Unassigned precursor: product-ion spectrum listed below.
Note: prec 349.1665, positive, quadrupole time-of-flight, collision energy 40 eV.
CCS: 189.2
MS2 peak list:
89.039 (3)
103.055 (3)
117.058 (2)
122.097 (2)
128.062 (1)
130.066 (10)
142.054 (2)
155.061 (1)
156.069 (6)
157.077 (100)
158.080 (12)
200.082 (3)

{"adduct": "[M+H]+", "neutral_mass": "348.1586", "precursor_ion": "C20H21N4O2+", "fragments": "157.077 C10H9N2+, 156.069 C10H8N2+, 130.066 C9H8N+", "formula": "C20H20N4O2", "rdbe": "13", "groups": "amide; benzene ring; pyrazole", "smiles": "O=C(Nc1cccc(CC)c1)C(=O)NCc1cccc(-n2cccn2)c1"}
